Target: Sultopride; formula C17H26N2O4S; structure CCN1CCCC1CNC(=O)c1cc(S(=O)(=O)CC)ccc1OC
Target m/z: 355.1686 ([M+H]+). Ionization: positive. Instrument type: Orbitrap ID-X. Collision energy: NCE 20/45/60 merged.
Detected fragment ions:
56.0492,"3" "C3H6N+";58.0649,"18" "C3H8N+";84.0804,"22" "C5H10N+";98.0961,"11" "C6H12N+";
112.1117,"100" "C7H14N+";134.0360,"4" "C8H6O2+";199.0059,"12" "C8H7O4S+";227.0375,"22" "C10H11O4S+";
355.1684,"34" "C17H27N2O4S+"
